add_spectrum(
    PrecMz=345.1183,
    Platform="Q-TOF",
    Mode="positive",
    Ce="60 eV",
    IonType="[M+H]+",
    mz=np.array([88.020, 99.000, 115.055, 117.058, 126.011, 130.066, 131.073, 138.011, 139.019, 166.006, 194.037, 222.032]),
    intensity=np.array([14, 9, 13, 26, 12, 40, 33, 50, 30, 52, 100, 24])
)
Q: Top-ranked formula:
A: C16H19ClF2N2O2
Q: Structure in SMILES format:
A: CCCN(CC(F)F)C(=O)c1cc(N2CCCC2=O)ccc1Cl
